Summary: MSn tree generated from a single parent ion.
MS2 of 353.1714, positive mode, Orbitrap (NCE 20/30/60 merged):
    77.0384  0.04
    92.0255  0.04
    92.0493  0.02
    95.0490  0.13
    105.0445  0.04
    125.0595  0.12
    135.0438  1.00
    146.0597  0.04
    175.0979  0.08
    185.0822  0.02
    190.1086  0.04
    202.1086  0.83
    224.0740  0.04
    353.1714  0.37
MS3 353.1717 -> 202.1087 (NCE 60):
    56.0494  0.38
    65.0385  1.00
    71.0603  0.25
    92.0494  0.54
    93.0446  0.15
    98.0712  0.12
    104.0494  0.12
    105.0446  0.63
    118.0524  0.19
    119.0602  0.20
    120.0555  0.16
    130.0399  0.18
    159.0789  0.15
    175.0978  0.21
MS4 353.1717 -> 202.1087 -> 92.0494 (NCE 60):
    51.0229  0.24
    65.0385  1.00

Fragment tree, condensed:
C18H21N6O2+ -(C8H9NO2)-> C10H12N5+ -(C4H6N4)-> C6H6N+
So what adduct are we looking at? [M+H]+
Anyone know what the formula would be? C18H20N6O2
Top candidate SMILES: CCc1nc(C2CN(C(=O)c3ccc(OC)cc3)Cc3cn[nH]c32)n[nH]1
